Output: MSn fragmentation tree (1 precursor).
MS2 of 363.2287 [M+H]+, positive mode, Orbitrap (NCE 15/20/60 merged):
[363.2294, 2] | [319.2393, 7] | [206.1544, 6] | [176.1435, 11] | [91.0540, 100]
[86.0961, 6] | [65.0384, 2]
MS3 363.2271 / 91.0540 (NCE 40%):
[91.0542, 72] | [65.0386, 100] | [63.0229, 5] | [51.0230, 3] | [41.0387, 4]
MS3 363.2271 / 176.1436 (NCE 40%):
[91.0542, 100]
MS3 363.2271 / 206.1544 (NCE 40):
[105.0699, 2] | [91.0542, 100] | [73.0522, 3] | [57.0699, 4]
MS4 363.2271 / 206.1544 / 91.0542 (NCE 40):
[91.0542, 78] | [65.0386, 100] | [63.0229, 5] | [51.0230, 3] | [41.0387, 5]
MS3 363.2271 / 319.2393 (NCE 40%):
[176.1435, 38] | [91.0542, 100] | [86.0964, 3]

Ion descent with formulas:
C20H31N2O4+, minus C13H24N2O4 gives C7H7+
C20H31N2O4+, minus C8H13NO4 gives C12H18N+
C20H31N2O4+, minus C7H11NO3 gives C13H20NO+, minus C6H13NO gives C7H7+
C20H31N2O4+, minus CO2 gives C19H31N2O2+
Determine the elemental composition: C20H30N2O4. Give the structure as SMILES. CCCCC(C=O)NC(=O)C(CC(C)C)NC(=O)OCc1ccccc1. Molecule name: calpeptin.
